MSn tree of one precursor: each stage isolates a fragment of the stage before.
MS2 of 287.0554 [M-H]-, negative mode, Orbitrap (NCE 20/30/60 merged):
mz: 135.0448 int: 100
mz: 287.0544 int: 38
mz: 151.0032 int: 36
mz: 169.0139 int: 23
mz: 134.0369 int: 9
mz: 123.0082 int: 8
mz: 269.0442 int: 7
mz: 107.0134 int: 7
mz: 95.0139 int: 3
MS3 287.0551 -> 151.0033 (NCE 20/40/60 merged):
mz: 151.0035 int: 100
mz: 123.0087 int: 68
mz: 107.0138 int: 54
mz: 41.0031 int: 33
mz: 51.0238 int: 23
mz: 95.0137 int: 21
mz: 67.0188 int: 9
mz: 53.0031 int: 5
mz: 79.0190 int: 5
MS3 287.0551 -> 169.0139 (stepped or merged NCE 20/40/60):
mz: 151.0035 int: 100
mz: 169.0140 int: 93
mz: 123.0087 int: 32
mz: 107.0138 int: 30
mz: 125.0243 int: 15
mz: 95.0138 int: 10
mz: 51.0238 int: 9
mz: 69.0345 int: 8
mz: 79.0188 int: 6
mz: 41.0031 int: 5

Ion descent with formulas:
C15H11O6- -(C8H8O2)-> C7H3O4-
Formula	C15H12O6
Smiles	c1(O)c(O)ccc(C(=O)C=Cc2ccc(O)c(O)c2)c1O
Name	Okanin
Reported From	Cacia confusa, Acacia confusa, Bidens pilosa, Bidens frondosa and others
